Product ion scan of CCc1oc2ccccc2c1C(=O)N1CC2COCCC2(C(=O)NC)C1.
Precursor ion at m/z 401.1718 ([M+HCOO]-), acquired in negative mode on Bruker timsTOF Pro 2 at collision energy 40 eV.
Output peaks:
126.092 4 C7H12NO-
133.026 2
145.066 100 C10H9O-
154.088 17 C8H12NO2-
188.071 20 C11H10NO2-
253.104 2
268.134 94 C17H18NO2-
269.133 2
269.149 4
269.154 2
280.136 65 C18H18NO2-
298.145 5 C18H20NO3-
355.161 2
355.165 6 C20H23N2O4-
356.175 3 C20H24N2O4-
CCS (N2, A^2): 196.0
